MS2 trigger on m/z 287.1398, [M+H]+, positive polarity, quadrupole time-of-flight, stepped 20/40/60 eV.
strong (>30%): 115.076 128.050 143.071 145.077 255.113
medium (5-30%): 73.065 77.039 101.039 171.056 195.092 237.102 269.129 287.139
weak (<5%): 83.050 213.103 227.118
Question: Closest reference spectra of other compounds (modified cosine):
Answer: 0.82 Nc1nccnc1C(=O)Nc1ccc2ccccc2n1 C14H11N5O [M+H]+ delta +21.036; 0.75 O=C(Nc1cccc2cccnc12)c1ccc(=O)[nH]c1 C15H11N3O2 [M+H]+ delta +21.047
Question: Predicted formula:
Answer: C16H18N2O3
Question: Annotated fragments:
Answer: 255.113 C15H15N2O2+, 145.077 C9H9N2+, 143.071 C7H11O3+, 128.050 C9H6N+, 115.076 C6H11O2+
Question: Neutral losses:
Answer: CH4O (methanol) to 255.113
Question: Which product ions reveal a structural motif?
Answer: 77.039 = phenyl
Question: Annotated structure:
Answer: COC(=O)CC(C)CC(=O)Nc1cc2ccccc2cn1
